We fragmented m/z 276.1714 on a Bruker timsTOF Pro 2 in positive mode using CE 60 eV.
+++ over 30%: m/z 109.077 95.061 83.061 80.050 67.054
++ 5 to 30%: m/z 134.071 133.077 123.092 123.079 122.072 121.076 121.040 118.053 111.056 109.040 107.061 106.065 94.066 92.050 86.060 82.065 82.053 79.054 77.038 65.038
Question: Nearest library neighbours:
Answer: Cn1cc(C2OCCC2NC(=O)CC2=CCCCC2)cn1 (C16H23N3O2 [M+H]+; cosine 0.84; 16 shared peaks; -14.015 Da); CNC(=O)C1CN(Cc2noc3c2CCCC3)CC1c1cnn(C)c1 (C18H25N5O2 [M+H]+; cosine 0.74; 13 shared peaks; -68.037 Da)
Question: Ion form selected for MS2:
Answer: [M+H]+
Question: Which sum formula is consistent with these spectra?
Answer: C15H21N3O2
Question: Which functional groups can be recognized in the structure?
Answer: amide, pyrazole
Question: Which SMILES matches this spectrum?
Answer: Cn1cc(C2OCCC2NC(=O)CC2C=CCC2)cn1
